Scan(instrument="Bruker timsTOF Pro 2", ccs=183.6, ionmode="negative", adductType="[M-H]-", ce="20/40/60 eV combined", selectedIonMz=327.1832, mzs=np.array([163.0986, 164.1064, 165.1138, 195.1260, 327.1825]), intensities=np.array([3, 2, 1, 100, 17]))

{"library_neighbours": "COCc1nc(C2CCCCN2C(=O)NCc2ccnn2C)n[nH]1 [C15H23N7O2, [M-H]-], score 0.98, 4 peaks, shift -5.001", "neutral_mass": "328.1899", "candidate_formulas": "C11H24N10S (-0.4 ppm), C18H24N4O2 (+1.7 ppm), C15H28ClF3N2 (+3.6 ppm); 30 CHNOPSFCl formulas within 10 ppm", "formula": "C18H24N4O2", "fragments": "195.1260 C9H15N4O-", "rdbe": "9", "smiles": "COCc1n[nH]c(C2CCCCN2C(=O)Cc2ccccc2C)n1"}
